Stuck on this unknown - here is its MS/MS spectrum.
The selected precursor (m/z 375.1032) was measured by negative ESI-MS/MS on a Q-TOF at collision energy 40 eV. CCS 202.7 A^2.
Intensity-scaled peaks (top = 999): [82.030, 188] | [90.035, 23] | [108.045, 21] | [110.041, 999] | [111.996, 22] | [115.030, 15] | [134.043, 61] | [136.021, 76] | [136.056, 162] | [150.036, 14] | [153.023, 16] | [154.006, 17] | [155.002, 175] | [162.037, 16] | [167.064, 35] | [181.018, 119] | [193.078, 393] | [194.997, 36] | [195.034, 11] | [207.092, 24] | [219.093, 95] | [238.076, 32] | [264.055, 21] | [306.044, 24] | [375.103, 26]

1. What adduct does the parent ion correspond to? [M-H]-
2. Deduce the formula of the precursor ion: C18H17ClFN4O2-
3. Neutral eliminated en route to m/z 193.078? C8H7ClN2O
4. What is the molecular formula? C18H18ClFN4O2
5. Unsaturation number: 11
6. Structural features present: amide; tertiary amine; benzene ring; pyridine; piperazine; aryl fluoride; aryl chloride
7. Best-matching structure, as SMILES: O=C(CN1CCN(C(=O)c2ccc(Cl)cn2)CC1)Nc1ccc(F)cc1
